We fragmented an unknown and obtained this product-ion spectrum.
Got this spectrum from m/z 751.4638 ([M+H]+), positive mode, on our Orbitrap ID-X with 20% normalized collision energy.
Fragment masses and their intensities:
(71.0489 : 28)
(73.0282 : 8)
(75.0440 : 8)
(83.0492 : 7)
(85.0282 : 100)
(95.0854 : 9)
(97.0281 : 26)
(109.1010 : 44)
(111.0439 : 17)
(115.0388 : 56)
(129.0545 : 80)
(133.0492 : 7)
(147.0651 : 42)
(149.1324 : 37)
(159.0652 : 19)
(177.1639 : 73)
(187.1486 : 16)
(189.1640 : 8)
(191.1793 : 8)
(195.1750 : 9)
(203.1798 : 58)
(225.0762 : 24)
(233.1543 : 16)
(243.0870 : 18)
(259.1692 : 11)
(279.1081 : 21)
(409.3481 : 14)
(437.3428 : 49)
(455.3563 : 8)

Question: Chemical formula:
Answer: C41H66O12
Question: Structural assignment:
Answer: C=C(C)C1CCC2(C(=O)O)CCC3(C)C(CCC4C5(C)CCC(OC6OCC(O)C(O)C6OC6OC(C)C(O)C(O)C6O)C(C)(CO)C5CCC43C)C12
Question: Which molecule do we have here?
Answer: Pulchinenoside A
